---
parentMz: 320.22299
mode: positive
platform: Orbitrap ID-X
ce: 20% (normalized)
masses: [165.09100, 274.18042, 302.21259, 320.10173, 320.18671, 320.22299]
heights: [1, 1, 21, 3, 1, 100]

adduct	[M+H]+
formula	C19H29NO3
neutral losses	H2O (water) to 302.21259
groups	alcohol; methoxy; tertiary amine; benzene ring; piperidine
smiles	c1(OC)cc2c(cc1OC)CCN1CC(CC(C)C)C(O)CC21
